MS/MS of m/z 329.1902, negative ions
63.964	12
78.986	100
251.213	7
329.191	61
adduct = [M-H]-
neutral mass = 330.1977
formula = C16H30N2O3S
smiles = C(=O)(NCC1CCCCCCC1)C1CCCCN1S(C)(=O)=O
name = N-(cyclooctylmethyl)-1-methanesulfonylpiperidine-2-carboxamide
instrument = Bruker timsTOF Pro 2
collision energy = 20 eV
ccs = 184.0
